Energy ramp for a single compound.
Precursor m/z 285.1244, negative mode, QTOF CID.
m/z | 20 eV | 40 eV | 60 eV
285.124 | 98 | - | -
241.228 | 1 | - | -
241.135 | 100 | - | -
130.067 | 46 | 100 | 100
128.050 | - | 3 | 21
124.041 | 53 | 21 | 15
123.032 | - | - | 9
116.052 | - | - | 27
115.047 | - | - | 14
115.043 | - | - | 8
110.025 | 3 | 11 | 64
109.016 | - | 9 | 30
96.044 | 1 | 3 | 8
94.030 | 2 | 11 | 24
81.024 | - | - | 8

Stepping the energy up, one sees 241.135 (C15H17N2O-) lose its lead to 130.067 (C9H8N-).
How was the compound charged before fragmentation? [M-H]-. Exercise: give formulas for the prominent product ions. 241.135 C15H17N2O-, 130.067 C9H8N-, 128.050 C9H6N-, 124.041 C6H6NO2-, 116.052 C8H6N-, 110.025 C5H4NO2-, 109.016 C5H3NO2-, 94.030 C5H4NO-. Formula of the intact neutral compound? C16H18N2O3. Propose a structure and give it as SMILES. Cn1c(C(=O)N2CCCC(C(=O)O)C2)cc2ccccc21.
